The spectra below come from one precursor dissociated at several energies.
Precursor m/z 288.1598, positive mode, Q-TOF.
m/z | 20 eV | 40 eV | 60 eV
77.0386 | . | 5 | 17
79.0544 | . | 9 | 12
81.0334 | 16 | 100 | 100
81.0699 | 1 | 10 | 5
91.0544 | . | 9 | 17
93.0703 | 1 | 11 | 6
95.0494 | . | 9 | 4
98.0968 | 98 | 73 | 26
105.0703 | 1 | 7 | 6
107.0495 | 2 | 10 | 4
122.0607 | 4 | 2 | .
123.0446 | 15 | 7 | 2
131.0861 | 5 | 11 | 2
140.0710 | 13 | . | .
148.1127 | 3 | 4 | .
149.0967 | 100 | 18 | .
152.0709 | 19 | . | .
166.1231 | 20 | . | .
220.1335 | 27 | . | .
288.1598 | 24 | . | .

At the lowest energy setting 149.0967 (C10H13O+) is the base peak; at the highest, 81.0334 (C5H5O+) is.
Anyone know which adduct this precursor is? [M+H]+. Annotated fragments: 220.1335 C13H18NO2+, 166.1231 C10H16NO+, 152.0709 C8H10NO2+, 149.0967 C10H13O+, 140.0710 C7H10NO2+, 131.0861 C10H11+, 123.0446 C7H7O2+, 98.0968 C6H12N+. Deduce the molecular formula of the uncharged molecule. C17H21NO3. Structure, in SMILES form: CC1CCN(C(=O)CCc2ccco2)C(c2ccco2)C1.
